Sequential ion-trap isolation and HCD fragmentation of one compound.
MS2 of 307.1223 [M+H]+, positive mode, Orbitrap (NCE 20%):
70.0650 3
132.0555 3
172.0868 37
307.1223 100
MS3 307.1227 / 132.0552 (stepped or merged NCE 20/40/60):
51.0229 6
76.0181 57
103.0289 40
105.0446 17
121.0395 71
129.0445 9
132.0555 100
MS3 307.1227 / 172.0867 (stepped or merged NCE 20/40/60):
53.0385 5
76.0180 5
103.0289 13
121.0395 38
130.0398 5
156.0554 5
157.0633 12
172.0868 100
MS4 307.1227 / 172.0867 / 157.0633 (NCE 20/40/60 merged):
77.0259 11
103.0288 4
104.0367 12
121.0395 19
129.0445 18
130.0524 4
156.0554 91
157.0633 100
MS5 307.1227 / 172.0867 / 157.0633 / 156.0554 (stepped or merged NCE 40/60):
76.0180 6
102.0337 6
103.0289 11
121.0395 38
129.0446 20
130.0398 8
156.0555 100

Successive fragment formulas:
C14H19N4O2S+, minus C7H13NO2S gives C7H6N3+
C14H19N4O2S+, minus C4H9NO2S gives C10H10N3+, minus CH3 gives C9H7N3+, minus H gives C9H6N3+
Question: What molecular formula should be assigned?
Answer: C14H18N4O2S
Question: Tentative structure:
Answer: CN(C1CCN(c2ccc(C#N)cn2)C1)S(=O)(=O)C1CC1
